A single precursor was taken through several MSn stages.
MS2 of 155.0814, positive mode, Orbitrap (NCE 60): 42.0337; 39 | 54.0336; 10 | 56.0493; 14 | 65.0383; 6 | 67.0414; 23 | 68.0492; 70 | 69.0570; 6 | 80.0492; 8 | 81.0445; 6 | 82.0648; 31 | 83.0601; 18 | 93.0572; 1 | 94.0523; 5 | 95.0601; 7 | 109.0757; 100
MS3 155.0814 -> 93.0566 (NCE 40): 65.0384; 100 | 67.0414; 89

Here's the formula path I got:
C7H11N2O2+ -(CH4NO2)-> C6H7N+
1. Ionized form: [M+H]+
2. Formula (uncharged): C7H10N2O2
3. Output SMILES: CC(C(=O)O)c1cnn(C)c1
